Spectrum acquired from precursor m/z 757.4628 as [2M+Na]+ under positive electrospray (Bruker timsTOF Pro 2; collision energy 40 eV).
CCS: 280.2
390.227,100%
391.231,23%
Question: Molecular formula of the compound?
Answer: C21H29N5O
Question: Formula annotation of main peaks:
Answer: 390.227 C21H29N5NaO+
